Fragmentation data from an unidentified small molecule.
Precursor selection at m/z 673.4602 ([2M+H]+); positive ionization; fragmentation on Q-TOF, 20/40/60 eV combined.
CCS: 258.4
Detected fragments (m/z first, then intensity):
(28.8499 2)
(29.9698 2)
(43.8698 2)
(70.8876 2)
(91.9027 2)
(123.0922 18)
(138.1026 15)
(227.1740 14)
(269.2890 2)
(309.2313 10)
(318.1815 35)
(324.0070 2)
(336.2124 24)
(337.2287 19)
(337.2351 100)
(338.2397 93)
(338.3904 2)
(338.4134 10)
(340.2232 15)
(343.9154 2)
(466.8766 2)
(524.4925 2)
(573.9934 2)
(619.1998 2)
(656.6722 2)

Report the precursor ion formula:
C32H57N12O4+
Peak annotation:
337.2351 C16H29N6O2+
Fragment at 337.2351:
C16H29N6O2+
MolecularFormula:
C16H28N6O2
How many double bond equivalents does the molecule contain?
6
Which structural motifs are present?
amide, secondary amine, tertiary amine, piperazine, morpholine
Can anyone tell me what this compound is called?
2-{4-[(piperazin-1-yl)methyl]-1H-1,2,3-triazol-1-yl}-1-(2,2,6-trimethylmorpholin-4-yl)ethan-1-one
Translate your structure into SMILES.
N1(C(=O)Cn2cc(CN3CCNCC3)nn2)CC(C)OC(C)(C)C1
